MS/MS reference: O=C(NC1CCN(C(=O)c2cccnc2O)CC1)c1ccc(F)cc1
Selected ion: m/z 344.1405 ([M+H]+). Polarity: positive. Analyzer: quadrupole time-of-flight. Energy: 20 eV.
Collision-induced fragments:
Major (above 30% of base peak) at m/z 344.1415 [C18H19FN3O3+]	223.1246 [C12H16FN2O+]	122.0245.
Moderate (5-30%) at m/z 204.1136 [C11H14N3O+]	84.0812 [C5H10N+]	205.0978	151.0511.
Collision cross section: 180.5
